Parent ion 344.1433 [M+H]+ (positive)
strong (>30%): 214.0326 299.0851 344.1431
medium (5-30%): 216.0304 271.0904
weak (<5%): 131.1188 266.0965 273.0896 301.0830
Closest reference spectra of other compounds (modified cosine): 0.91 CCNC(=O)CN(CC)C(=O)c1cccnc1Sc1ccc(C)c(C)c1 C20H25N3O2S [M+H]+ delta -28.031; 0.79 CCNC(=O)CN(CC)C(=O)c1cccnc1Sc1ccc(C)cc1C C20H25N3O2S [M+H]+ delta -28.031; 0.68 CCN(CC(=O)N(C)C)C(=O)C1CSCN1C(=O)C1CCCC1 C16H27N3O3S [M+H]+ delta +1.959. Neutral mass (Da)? 343.1354. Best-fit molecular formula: C18H21N3O2S. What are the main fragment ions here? 299.0851 C16H15N2O2S+, 271.0904 C15H15N2OS+, 214.0326 C12H8NOS+. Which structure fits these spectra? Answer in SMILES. CCNC(=O)CN(CC)C(=O)c1cccnc1Sc1ccccc1. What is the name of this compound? N-ethyl-2-{N-ethyl-1-[2-(phenylsulfanyl)pyridin-3-yl]formamido}acetamide. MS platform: Bruker timsTOF Pro 2. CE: 20 eV. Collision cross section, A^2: 182.2.
